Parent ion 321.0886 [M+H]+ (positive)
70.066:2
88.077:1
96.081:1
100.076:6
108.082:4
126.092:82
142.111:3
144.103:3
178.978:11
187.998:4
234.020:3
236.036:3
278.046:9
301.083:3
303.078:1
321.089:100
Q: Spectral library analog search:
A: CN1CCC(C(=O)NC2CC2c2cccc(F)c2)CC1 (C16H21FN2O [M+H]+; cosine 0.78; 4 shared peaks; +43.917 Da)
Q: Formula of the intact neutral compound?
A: C13H15F3N2O2S
Q: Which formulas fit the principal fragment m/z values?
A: 278.046 C11H11F3NO2S+, 178.978 C6H2F3OS+, 126.092 C7H12NO+, 100.076 C5H10NO+
Q: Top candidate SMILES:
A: O=C(c1cscc1C(F)(F)F)N1CC(N2CCC(O)C2)C1
Q: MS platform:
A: Bruker timsTOF Pro 2
Q: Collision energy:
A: 20 eV
Q: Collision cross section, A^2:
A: 166.2
